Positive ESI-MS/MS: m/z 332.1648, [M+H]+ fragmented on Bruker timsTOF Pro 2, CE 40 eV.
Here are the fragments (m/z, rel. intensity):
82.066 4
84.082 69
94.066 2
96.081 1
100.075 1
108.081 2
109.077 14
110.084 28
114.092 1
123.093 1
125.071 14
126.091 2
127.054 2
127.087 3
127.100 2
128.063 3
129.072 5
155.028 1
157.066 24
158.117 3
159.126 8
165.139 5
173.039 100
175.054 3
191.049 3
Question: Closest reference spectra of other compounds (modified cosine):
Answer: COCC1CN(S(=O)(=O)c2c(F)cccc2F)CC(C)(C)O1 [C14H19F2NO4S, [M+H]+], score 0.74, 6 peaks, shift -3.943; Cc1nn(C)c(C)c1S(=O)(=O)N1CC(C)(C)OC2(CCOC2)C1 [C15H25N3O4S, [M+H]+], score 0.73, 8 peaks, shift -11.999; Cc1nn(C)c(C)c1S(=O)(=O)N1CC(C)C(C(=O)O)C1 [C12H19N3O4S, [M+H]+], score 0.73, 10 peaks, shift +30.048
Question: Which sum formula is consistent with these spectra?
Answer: C14H25N3O4S
Question: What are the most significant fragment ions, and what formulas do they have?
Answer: 110.084 C6H10N2+; 109.077 C6H9N2+; 84.082 C5H10N+
Question: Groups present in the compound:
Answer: methoxy; sulfonamide; morpholine; pyrazole
Question: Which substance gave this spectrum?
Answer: 6-(methoxymethyl)-2,2-dimethyl-4-[(1,3,5-trimethyl-1H-pyrazol-4-yl)sulfonyl]morpholine
Question: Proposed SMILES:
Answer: COCC1CN(S(=O)(=O)c2c(C)nn(C)c2C)CC(C)(C)O1
